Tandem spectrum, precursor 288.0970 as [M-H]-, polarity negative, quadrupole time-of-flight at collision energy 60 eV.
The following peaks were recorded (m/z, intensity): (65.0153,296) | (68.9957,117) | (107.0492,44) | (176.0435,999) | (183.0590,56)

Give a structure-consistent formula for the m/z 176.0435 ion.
C6H5F3N3-
Formula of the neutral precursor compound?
C12H14F3N3O2
Key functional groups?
carboxylic acid, piperidine, pyrimidine, trifluoromethyl
Inferred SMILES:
Cc1nc(N2CCCC(C(=O)O)C2)cc(C(F)(F)F)n1
